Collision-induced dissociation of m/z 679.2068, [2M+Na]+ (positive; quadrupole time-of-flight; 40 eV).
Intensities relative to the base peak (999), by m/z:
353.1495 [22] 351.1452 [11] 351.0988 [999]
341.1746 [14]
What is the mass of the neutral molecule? 328.1093. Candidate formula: C14H20N2O5S. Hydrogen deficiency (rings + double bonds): 6.
